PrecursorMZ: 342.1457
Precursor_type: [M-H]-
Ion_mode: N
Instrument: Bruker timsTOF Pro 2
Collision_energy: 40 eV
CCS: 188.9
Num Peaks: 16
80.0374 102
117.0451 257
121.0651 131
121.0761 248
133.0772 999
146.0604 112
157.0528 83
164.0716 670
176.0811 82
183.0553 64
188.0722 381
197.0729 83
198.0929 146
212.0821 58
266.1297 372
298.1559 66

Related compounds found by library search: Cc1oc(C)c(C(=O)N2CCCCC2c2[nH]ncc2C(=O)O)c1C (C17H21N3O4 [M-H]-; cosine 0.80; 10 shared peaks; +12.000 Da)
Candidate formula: C18H21N3O4
Q: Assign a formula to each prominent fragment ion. 266.1297 C16H16N3O-, 198.0929 C13H12NO-, 188.0722 C11H10NO2-, 164.0716 C9H10NO2-, 133.0772 C8H9N2-, 121.0761 C7H9N2-, 121.0651 C8H9O-, 117.0451 C7H5N2-
Can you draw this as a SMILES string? COCc1cccc(C(=O)N2CCCCC2c2[nH]ncc2C(=O)O)c1
